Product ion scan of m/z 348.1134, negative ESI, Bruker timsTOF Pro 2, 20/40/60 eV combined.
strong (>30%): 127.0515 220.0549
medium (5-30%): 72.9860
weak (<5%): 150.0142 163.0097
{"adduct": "[M-H]-", "fragments": "220.0549 C10H10N3OS-, 163.0097 C6H3N4S-, 127.0515 C5H7N2O2-", "formula": "C15H19N5O3S", "rdbe": "9", "smiles": "n1nc(NC(=O)NCC(=O)NCC)sc1Cc1ccc(OC)cc1"}
